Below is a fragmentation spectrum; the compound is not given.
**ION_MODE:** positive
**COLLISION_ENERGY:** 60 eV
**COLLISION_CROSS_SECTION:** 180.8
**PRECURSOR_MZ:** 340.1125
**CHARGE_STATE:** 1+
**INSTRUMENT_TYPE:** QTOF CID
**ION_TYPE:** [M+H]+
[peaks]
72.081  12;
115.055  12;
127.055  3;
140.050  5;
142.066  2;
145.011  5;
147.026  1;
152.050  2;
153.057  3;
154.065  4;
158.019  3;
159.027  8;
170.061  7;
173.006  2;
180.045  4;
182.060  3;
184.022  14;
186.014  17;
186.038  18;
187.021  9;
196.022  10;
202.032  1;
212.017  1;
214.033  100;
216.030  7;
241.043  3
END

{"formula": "C18H17N3O2S", "smiles": "C1CCCN1C(=O)Cc1nc2scc(-c3ccccc3)c2c(=O)[nH]1"}
